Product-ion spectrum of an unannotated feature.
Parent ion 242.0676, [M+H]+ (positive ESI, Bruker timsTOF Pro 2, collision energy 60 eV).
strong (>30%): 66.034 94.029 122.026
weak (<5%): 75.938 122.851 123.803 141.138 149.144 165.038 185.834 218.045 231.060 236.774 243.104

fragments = 94.029 C5H4NO+, 66.034 C4H4N+
formula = C11H7N5O2
rdbe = 11
groups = phenol, pyridine
smiles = Oc1ncccc1-c1nc(-c2cnccn2)no1
